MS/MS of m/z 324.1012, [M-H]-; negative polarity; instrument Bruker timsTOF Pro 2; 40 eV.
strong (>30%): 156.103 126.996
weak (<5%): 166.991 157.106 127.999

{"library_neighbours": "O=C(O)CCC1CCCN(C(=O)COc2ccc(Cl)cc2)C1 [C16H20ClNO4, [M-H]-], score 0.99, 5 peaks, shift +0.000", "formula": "C16H20ClNO4", "smiles": "O=C(O)CCC1CCCN(C(=O)COc2ccccc2Cl)C1"}
